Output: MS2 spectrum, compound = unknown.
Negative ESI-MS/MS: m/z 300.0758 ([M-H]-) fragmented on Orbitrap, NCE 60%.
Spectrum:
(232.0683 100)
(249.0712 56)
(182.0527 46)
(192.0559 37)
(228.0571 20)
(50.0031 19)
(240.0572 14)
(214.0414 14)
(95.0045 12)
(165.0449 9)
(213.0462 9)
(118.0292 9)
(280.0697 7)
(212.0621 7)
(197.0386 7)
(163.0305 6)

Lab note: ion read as [M-H]-, so M = 300.0758 + 1.0073 = 301.0831 Da.
Within 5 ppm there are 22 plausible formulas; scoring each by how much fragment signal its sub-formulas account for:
C16H10F3N3 +1.3 ppm, 62%
C11H8FN9O -1.7 ppm, 59%
C13H11F4N3O -2.5 ppm, 69%
Discriminating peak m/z 118.0292: C13H11F4N3O explains as C7H4NO-; C16H10F3N3 has no candidate.
We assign C13H11F4N3O, which fits the MS/MS peaks best (-2.5 ppm; RDBE = 8).
Product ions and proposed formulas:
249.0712 C12H9F2N3O-, loss of CHF2
240.0572 C13H7FN3O-, loss of F3H3
232.0683 C12H8F2N3-, loss of CH2F2O
228.0571 C12H7FN3O-, loss of CH3F3
214.0414 C11H5FN3O-, loss of C2H5F3
192.0559 C12H6N3-, loss of CH4F4O
165.0449 C11H5N2-, loss of C2H5F4NO
Q: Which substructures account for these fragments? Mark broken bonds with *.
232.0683 *c1ccc(Nc2cc(C(F)F)nc(C)n2)cc1
The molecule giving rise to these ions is Cc1nc(Nc2ccc(OC(F)F)cc2)cc(C(F)F)n1 (C13H11F4N3O).
